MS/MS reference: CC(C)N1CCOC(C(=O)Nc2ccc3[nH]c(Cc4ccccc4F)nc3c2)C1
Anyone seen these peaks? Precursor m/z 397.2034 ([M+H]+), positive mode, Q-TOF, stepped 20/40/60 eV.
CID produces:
peak_mz  I
86.060  214
109.045  108
128.107  262
146.071  24
172.051  102
241.102  50
242.109  254
254.108  80
266.110  42
268.089  244
270.104  29
298.099  40
355.158  29
397.204  999
